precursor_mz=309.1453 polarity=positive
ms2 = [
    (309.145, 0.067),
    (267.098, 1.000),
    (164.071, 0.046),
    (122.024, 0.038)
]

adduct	[M+H]+
candidate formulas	C15H20N2O5 (+2.6 ppm), C15H20F4O2 (-6.2 ppm), C8H20F4N6S (-8.5 ppm), C18H22F2S (-9.8 ppm), C12H21F5O3 (-9.9 ppm); 33 CHNOPSFCl formulas within 10 ppm
formula	C15H20N2O5
fragments	267.098 C12H15N2O5+, 164.071 C9H10NO2+, 122.024 C6H4NO2+
smiles	CC(C)Oc1ccc(C(=O)N2CCCC(O)(C(=O)O)C2)cn1
instrument	Bruker timsTOF Pro 2
collision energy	20 eV
ccs	175.7
